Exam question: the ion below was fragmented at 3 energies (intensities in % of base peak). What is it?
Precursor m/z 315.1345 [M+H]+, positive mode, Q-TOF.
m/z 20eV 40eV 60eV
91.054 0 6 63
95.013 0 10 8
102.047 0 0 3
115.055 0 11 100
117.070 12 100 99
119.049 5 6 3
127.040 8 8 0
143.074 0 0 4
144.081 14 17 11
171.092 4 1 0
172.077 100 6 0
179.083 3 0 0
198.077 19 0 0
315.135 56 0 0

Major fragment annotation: 172.077 C11H10NO+; 144.081 C10H10N+; 91.054 C7H7+
Composition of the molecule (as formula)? C17H18N2O4
Which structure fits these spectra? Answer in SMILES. COC(=O)C1(C(=O)NCc2coc(-c3ccc(C)cc3)n2)CC1
